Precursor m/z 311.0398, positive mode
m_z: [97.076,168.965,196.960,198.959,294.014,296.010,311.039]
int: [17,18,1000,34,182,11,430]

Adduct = [M+H]+
Formula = C13H15BrN2O2
Fragments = 294.014 C13H13BrNO2+; 196.960 C8H6BrO+
Smiles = Cc1cc(Br)cc(C(=O)N2CCC(C(N)=O)C2)c1
Instrument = Bruker timsTOF Pro 2
Collision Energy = 20 eV
Ccs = 163.6
